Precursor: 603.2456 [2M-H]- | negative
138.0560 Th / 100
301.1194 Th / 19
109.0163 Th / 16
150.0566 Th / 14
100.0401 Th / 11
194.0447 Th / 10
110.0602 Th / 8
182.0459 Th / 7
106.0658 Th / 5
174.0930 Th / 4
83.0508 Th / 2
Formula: C16H18N2O4
Fragments: 301.1194 C16H17N2O4-, 194.0447 C9H8NO4-, 182.0459 C8H8NO4-, 150.0566 C8H8NO2-, 138.0560 C7H8NO2-, 110.0602 C6H8NO-, 106.0658 C7H8N-, 100.0401 C4H6NO2-
Groups: carboxylic acid, amide, lactam, benzene ring
Name: 1-[1-(4-methylphenyl)-5-oxopyrrolidine-3-amido]cyclopropane-1-carboxylic acid
Smiles: Cc1ccc(N2CC(C(=O)NC3(C(=O)O)CC3)CC2=O)cc1
Instrument: Bruker timsTOF Pro 2
Collision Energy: 60 eV
Ccs: 241.3
